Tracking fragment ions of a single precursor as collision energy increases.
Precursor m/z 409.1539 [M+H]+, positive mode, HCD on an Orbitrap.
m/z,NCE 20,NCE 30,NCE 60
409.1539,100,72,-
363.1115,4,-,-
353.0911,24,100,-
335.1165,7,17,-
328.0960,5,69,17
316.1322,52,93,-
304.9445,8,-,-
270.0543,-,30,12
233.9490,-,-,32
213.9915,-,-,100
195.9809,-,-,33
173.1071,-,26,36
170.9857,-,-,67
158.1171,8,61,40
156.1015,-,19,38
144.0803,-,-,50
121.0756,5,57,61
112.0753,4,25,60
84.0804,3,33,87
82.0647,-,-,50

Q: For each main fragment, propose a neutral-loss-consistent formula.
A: 353.0911 C14H17N4O5S+, 335.1165 C15H19N4O3S+, 195.9809 C6H2N3O3S+, 158.1171 C8H16NO2+, 156.1015 C8H14NO2+, 112.0753 C6H10NO+, 84.0804 C5H10N+, 82.0647 C5H8N+
Q: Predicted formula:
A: C18H24N4O5S
Q: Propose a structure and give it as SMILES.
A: n1(CCCC)c(=O)[nH]c2c(C(=O)N3CCC(C(=O)OCC)CC3)snc2c1=O
